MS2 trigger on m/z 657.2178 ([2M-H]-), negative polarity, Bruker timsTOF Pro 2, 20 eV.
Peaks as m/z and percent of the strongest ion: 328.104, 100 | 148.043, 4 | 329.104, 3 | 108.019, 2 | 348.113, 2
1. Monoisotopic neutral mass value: 329.1124
2. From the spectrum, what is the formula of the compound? C15H15N5O4
3. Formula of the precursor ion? C30H29N10O8-
4. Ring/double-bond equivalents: 11
5. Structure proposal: c1(=O)oc2ccccc2n1CC(=O)Nc1ccn(CCC(N)=O)n1
